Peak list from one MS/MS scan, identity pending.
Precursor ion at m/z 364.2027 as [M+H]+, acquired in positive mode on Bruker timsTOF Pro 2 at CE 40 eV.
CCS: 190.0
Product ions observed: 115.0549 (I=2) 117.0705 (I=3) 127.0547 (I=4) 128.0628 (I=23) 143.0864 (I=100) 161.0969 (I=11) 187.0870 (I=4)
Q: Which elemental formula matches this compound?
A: C22H25N3O2
Q: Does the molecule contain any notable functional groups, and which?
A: amide; benzene ring
Q: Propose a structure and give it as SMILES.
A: CC(C)Cc1ccccc1C(=O)NC(C)Cn1ncc2ccccc2c1=O
